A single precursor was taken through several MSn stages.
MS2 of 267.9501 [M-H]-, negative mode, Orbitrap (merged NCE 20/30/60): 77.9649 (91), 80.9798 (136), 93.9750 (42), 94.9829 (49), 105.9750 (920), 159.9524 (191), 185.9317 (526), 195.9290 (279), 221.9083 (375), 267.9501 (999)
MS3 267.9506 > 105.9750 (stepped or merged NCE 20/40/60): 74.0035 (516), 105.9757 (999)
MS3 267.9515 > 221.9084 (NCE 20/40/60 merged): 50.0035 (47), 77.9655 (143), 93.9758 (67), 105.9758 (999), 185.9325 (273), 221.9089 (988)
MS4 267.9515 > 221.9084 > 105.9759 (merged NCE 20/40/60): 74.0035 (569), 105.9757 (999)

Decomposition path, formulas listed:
C7H7ClNO4S2- -(C2H6O)-> C5HClNO3S2-
1. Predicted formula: C7H8ClNO4S2
2. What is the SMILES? CCOC(=O)NS(=O)(=O)c1ccc(Cl)s1
